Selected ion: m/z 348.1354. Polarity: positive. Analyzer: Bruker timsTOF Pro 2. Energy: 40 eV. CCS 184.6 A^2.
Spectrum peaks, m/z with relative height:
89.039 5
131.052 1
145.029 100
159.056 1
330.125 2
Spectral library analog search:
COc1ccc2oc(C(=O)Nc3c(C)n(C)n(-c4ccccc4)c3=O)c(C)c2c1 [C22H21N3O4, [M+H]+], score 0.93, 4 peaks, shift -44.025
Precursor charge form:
[M+H]+
Formula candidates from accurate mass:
C20H17N3O3 (+3.3 ppm), C14H25ClF3NOS (-4.7 ppm), C17H21ClF3NO (+5.0 ppm), C11H25NO9S (+9.0 ppm); 75 CHNOPSFCl formulas within 10 ppm
Provide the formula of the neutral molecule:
C20H17N3O3
Peak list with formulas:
145.029 C9H5O2+, 89.039 C7H5+
Name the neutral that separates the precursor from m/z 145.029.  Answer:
C11H13N3O
Propose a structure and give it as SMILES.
Cc1c(NC(=O)c2cc3ccccc3o2)c(=O)n(-c2ccccc2)n1C
Compound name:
N-(1,5-dimethyl-3-oxo-2-phenyl-2,3-dihydro-1H-pyrazol-4-yl)-1-benzofuran-2-carboxamide
